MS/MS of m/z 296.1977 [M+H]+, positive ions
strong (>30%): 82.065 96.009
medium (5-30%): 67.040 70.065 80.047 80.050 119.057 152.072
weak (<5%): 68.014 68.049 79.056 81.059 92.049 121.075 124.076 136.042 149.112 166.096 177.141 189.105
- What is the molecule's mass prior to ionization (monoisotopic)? 295.1896
- Give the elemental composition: C15H25N3O3
- Which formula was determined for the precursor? C15H26N3O3+
- Which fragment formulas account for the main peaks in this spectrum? 96.009 C4H2NO2+; 82.065 C5H8N+; 80.050 C5H6N+
- SMILES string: CCOC1CN(C(=O)c2coc(C(C)(C)C)n2)CC1CN
- Which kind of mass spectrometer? Bruker timsTOF Pro 2
- Which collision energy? 60 eV
- CCS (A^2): 176.1
